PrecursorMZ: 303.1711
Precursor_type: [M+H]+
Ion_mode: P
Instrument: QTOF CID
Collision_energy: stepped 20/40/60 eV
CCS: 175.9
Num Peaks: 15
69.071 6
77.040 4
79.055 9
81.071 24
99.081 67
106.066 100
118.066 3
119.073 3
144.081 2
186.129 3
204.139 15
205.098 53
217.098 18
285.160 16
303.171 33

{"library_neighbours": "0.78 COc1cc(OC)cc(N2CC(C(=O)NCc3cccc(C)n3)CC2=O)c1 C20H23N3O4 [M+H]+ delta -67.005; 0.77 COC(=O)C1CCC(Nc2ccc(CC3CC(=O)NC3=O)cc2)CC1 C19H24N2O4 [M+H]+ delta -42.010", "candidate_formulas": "C17H22N2O3 (+2.6 ppm), C15H24F2N2S (+3.3 ppm), C17H22F4 (-6.4 ppm), C14H26N2O3S (-8.6 ppm); 21 CHNOPSFCl formulas within 10 ppm", "formula": "C17H22N2O3", "smiles": "CC1COCCC1Nc1ccc(CC2CC(=O)NC2=O)cc1"}
